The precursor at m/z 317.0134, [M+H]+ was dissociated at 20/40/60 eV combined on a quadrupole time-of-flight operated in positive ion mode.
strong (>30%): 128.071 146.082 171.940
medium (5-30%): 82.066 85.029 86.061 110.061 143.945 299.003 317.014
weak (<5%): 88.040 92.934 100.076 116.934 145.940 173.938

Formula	C11H13BrN2O4
Smiles	O=C(O)CC1CN(C(=O)c2cc(Br)c[nH]2)CCO1
Name	2-[4-(4-bromo-1H-pyrrole-2-carbonyl)morpholin-2-yl]acetic acid
